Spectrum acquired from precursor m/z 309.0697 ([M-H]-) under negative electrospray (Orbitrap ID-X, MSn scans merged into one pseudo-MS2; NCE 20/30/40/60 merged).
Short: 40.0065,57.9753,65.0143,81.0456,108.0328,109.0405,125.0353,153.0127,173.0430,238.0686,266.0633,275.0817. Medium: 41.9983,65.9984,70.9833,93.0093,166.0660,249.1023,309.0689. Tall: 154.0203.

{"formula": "C17H14N2O2S", "smiles": "Cc1cc(=O)nc(SCC(=O)c2cccc3ccccc23)[nH]1"}
